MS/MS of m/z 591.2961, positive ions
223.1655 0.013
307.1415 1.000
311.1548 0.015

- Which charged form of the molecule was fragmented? [2M+Na]+
- What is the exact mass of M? 284.1525
- Which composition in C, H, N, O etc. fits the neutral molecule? C17H20N2O2
- Main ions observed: 307.1415 C17H20N2NaO2+
- Ring/double-bond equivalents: 9
- Instrument: Bruker timsTOF Pro 2
- CE: 40 eV
- Collision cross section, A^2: 245.8
